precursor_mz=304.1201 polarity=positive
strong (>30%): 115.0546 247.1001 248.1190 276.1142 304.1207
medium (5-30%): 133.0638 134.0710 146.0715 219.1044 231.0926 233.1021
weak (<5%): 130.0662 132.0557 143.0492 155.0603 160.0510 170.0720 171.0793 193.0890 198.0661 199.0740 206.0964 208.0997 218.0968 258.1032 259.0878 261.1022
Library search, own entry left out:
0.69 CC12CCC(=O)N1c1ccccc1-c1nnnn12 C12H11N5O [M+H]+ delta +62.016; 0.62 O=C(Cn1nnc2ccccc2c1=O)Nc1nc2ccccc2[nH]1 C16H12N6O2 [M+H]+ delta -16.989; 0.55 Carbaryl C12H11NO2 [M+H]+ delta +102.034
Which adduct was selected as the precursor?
[M+H]+
Assigned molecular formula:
C17H13N5O
Candidate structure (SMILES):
O=C1CCC2(c3ccccc3)N1c1ccccc1-c1nnnn12
Which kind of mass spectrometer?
Bruker timsTOF Pro 2
Which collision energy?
20 eV
